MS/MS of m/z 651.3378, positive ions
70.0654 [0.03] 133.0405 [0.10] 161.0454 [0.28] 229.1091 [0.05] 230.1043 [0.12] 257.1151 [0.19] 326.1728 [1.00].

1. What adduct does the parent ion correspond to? [2M+H]+
2. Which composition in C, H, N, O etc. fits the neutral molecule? C16H19N7O
3. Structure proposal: Cc1n[nH]c(C)c1C1CCCN1C(=O)c1cnc2c(c1)nnn2C
4. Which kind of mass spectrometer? Bruker timsTOF Pro 2
5. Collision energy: stepped 20/40/60 eV
6. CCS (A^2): 243.8
